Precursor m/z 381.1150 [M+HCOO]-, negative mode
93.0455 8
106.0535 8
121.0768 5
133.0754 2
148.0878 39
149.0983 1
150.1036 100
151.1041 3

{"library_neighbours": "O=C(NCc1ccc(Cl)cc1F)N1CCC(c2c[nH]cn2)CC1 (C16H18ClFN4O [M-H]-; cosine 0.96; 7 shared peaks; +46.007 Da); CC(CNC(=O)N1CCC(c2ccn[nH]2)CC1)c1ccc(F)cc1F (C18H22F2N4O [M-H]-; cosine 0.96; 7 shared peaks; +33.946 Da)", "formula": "C16H18ClFN4O", "smiles": "O=C(NCc1ccc(Cl)cc1F)N1CCC(c2ccn[nH]2)CC1", "name": "N-[(4-chloro-2-fluorophenyl)methyl]-4-(1H-pyrazol-5-yl)piperidine-1-carboxamide", "instrument": "Bruker timsTOF Pro 2", "collision_energy": "60 eV", "ccs": "186.3"}
